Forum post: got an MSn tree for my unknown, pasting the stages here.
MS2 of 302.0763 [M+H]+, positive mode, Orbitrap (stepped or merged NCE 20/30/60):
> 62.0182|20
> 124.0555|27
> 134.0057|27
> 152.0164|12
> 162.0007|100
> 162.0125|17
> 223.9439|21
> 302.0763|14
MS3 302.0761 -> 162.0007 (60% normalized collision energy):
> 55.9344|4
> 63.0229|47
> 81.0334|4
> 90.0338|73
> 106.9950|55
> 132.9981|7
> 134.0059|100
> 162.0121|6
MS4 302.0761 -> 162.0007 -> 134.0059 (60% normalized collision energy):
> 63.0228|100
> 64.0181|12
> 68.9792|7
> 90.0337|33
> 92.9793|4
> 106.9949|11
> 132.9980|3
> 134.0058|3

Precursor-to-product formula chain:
C15H13FN3OS+ -(C7H9FN2)-> C8H4NOS+ -(CO)-> C7H4NS+
formula	C15H12FN3OS
smiles	CC(NC(=O)c1ccc2ncsc2c1)c1ncccc1F
